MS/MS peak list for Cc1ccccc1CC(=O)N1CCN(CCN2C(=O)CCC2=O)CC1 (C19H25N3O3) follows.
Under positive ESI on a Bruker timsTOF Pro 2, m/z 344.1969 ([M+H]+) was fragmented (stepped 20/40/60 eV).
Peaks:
[344.197, 100]|[105.070, 64]|[126.055, 55]|[212.140, 54]|[98.060, 8]|[301.155, 6]|[77.039, 6]|[79.054, 5]|[169.097, 5]|[103.054, 4]|[202.123, 4]|[210.125, 2]
Collision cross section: 184.1
